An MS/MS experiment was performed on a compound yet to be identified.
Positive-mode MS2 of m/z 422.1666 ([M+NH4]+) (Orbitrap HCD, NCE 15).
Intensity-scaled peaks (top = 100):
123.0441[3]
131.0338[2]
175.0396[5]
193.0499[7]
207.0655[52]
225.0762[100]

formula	C17H24O11
np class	Terpenoids / Monoterpenoids
smiles	COC(=O)C1=COC(OC2OC(CO)C(O)C(O)C2O)C2C(CO)=CC(O)C12
name	Deacetylasperulosidic acid methyl ester
reported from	Gardenia jasminoides, Mussaenda pubescens, Rothmannia macrophylla and 8 more
